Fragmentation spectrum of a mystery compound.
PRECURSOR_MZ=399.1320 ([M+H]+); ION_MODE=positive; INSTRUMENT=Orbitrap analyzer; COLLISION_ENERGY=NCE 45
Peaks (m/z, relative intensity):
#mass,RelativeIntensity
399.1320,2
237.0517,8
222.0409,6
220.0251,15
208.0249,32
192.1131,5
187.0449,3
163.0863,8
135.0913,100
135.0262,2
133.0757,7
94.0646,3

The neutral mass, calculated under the [M+H]+ assumption, is 399.1320 - 1.0073 = 398.1247 Da.
Taking C20H22N4OS2 from the 84 candidates at 5 ppm (+3.1 ppm error, RDBE 12).
Subformula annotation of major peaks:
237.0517 C11H13N2S2+, loss of C9H10N2O
222.0409 C11H12NS2+, loss of C9H11N3O
220.0251 C11H10NS2+, loss of C9H13N3O
208.0249 C10H10NS2+, loss of C10H13N3O
192.1131 C10H14N3O+, loss of C10H9NS2
163.0863 C9H11N2O+, loss of C11H12N2S2
135.0913 C8H11N2+, loss of C12H12N2OS2
133.0757 C8H9N2+, loss of C12H14N2OS2
Substructure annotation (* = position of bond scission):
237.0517 *N1CCc2sc(-c3csc(C)n3)cc2C1
222.0409 *CCc1sc(-c2csc(C)n2)cc1C*
220.0251 *CCc1sc(-c2csc(C)n2)cc1C*
163.0863 *C(=O)C1CCc2cnn(C)c2C1
ID: Cc1nc(-c2cc3c(s2)CCN(C(=O)C2CCc4cnn(C)c4C2)C3)cs1  FORMULA: C20H22N4OS2
